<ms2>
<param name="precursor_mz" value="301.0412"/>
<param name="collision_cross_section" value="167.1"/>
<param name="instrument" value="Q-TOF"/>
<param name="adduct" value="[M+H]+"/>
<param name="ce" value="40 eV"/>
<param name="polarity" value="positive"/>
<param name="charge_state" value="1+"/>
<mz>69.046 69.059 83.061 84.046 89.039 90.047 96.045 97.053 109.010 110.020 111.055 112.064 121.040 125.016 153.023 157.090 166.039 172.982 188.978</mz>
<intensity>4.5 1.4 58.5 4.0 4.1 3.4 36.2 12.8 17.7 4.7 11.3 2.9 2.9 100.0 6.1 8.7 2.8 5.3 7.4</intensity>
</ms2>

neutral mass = 300.0335
fragments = 188.978 C7H6ClO2S+; 125.016 C7H6Cl+; 111.055 C5H7N2O+; 110.020 C6H6S+; 109.010 C6H5S+; 97.053 C5H7NO+; 96.045 C5H6NO+; 83.061 C4H7N2+
diagnostic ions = 125.016 = chlorobenzyl
formula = C12H13ClN2O3S
smiles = Cc1ccc(Cl)c(S(=O)(=O)NCc2ocnc2C)c1
